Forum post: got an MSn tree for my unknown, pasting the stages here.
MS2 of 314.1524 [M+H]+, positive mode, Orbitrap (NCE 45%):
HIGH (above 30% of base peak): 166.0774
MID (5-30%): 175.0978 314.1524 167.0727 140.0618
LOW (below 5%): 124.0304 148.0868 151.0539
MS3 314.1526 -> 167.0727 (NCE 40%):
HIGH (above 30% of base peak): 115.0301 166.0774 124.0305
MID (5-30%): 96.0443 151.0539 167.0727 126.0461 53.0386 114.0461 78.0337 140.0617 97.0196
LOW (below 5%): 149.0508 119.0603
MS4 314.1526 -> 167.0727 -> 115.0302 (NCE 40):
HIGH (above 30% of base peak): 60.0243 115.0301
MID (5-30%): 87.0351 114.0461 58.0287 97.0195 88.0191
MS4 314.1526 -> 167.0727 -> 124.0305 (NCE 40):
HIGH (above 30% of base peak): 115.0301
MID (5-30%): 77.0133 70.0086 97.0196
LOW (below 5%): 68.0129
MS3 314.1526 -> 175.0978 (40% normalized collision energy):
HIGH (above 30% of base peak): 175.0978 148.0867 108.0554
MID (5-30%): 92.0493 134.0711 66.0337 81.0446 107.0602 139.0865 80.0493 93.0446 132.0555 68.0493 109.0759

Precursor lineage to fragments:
C15H17FN7+ -(C8H9N3)-> C7H8FN4+ -(C2H5N)-> C5H3FN3+
C15H17FN7+ -(C6H6FN3)-> C9H11N4+
- Which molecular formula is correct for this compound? C15H16FN7
- 2D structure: Cc1cc(N2CCN(c3ncc(F)cn3)CC2)n2nccc2n1
